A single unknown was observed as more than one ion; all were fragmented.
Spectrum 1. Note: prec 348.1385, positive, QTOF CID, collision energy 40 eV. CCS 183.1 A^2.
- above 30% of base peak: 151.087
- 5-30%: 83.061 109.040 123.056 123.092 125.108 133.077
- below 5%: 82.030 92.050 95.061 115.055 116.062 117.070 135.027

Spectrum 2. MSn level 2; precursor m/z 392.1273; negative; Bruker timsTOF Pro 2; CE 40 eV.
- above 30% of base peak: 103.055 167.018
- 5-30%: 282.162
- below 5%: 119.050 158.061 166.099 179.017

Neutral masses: 347.1312 from 348.1385 as [M+H]+; 347.1291 from 392.1273 as [M+HCOO]-.
So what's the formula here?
C17H21N3O3S
Fragment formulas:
from the [M+H]+ precursor, 151.087 C8H11N2O+; 133.077 C8H9N2+; 123.092 C7H11N2+; 123.056 C6H7N2O+; 109.040 C5H5N2O+
Which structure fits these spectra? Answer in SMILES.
CC(C)c1nn(C)cc1C(=O)NCC1CS(=O)(=O)c2ccccc21
